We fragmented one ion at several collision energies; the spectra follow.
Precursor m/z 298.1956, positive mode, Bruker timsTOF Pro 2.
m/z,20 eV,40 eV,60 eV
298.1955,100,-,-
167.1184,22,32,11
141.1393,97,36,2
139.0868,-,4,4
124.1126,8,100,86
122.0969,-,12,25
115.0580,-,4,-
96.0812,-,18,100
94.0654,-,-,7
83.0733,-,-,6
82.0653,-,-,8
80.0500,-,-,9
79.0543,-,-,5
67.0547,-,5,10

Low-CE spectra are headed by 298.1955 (C15H28N3OS+); high-CE spectra are headed by 96.0812 (C6H10N+).
Adduct: [M+H]+
Fragments: 167.1184 C9H15N2O+, 141.1393 C8H17N2+, 124.1126 C8H14N+, 122.0969 C8H12N+, 96.0812 C6H10N+, 67.0547 C5H7+
Formula: C15H27N3OS
Smiles: CSC1CCC(NC(=O)NC2CCN3CCCCC23)C1
